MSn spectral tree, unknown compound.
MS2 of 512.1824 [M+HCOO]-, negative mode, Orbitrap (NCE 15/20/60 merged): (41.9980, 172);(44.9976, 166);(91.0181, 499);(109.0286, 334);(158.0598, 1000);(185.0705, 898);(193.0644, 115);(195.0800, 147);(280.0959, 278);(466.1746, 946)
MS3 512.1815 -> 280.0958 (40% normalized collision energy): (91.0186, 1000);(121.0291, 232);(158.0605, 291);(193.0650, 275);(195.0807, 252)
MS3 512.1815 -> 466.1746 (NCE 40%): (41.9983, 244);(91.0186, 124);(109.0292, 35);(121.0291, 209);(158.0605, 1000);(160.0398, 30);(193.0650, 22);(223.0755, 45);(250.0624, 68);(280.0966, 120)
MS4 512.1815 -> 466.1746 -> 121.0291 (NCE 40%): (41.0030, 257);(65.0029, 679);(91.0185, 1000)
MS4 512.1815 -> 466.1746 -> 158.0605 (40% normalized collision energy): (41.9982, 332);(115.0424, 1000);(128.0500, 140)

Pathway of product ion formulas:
C29H26N3O6- -(CH2O2)-> C28H24N3O4- -(C21H19N3O2)-> C7H5O2-
C29H26N3O6- -(CH2O2)-> C28H24N3O4- -(C18H16N2O3)-> C10H8NO-
- Predicted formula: C28H25N3O4
- Please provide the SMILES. CN1C(=O)c2ccccc2C(C(=O)NCCc2c[nH]c3ccccc23)C1c1ccc2c(c1)OCO2
